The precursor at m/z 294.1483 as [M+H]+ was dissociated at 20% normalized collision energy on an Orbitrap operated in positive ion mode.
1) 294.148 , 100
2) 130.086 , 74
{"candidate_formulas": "C11H23N3O4S (+0.3 ppm), C9H17F2N7O2 (-0.5 ppm), C14H20ClN5 (+1.0 ppm), C11H20F5NO2 (-1.4 ppm), C14H19F4NO (+2.5 ppm); 11 CHNOPSFCl formulas within 5 ppm", "formula": "C11H23N3O4S", "smiles": "CCOCC(=O)NCCN1CCN(S(C)(=O)=O)CC1"}
